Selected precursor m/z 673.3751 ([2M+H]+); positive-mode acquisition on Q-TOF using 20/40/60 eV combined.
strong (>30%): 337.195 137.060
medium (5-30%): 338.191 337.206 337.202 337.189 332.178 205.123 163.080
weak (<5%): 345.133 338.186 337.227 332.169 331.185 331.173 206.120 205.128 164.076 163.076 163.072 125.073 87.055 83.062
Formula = C18H25FN2O3
Fragments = 205.123 C13H17O2+; 137.060 C8H9O2+; 83.062 C4H7N2+
Smiles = COc1cc(CNC(=O)C2(F)CCNC2)ccc1OC1CCCC1
